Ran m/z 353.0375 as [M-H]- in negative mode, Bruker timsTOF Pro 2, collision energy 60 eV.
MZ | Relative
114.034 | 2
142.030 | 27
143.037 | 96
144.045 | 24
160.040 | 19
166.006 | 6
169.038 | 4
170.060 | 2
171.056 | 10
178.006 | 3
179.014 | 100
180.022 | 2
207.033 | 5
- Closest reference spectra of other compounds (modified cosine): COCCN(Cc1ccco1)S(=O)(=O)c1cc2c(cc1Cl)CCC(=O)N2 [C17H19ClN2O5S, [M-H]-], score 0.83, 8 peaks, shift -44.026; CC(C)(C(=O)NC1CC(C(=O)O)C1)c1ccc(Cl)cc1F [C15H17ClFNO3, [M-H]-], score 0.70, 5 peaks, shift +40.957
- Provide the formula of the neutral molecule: C15H15ClN2O4S
- Deduced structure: CN(Cc1ccco1)S(=O)(=O)c1cc2c(cc1Cl)CCC(=O)N2
